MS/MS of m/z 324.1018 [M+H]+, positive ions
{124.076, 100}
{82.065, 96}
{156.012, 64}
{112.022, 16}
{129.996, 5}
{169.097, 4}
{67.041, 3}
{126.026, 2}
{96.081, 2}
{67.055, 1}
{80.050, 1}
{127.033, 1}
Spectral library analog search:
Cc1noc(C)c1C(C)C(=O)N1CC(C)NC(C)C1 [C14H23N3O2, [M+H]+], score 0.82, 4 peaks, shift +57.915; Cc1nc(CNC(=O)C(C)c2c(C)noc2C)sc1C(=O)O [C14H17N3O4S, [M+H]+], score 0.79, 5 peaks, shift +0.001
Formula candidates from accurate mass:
C14H15ClFN5O (-1.2 ppm), C14H17N3O4S (+1.7 ppm), C8H19F2N3O6S (-5.4 ppm); 63 CHNOPSFCl formulas within 10 ppm
So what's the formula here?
C14H17N3O4S
Top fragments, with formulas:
156.012 C6H6NO2S+, 129.996 C4H4NO2S+, 124.076 C7H10NO+, 112.022 C5H6NS+, 82.065 C5H8N+
Which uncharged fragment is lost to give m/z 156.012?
C8H12N2O2
Write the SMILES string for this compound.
Cc1noc(C)c1C(C)C(=O)NC(C)c1ncc(C(=O)O)s1
Instrument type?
Bruker timsTOF Pro 2
Energy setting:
40 eV
CCS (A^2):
246.5
